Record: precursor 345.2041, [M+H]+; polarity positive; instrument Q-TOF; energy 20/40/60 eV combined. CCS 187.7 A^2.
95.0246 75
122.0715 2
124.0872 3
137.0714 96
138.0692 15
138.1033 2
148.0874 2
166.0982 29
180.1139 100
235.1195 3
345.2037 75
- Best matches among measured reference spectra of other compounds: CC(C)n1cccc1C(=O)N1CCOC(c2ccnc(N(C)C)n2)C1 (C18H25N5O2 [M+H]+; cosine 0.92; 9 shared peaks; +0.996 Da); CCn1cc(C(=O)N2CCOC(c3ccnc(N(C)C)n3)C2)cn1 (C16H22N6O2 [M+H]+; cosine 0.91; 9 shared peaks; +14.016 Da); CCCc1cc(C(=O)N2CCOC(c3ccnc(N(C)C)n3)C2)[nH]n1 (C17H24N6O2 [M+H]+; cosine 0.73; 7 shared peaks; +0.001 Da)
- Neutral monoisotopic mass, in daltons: 344.1961
- Which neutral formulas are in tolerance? C17H24N6O2 (+2.2 ppm), C14H30F2N2O3S (+6.7 ppm), C14H25F5N4 (-9.0 ppm); 38 CHNOPSFCl formulas within 10 ppm
- Chemical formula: C17H24N6O2
- What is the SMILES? n1(CCC)cc(C(=O)N2CCOC(c3ccnc(N(C)C)n3)C2)cn1
- Record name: N,N-dimethyl-4-[4-(1-propyl-1H-pyrazole-4-carbonyl)morpholin-2-yl]pyrimidin-2-amine
